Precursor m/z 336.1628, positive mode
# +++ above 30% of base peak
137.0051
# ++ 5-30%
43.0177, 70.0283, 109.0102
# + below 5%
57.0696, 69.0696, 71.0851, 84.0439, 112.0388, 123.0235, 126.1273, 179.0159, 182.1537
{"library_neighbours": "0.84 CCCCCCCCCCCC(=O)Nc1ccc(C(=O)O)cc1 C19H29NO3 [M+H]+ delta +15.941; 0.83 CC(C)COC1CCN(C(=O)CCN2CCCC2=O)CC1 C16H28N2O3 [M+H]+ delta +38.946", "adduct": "[M+H]+", "formula": "C18H25NO3S", "fragments": "137.0051 C7H5OS+; 109.0102 C6H5S+; 43.0177 C2H3O+", "diagnostic_ions": "57.0696 = butyl cation", "smiles": "CCCCC(CC)CN1C(=O)C(O)=C(C(C)=O)C1c1cccs1", "instrument": "Orbitrap ID-X", "collision_energy": "NCE 60%"}
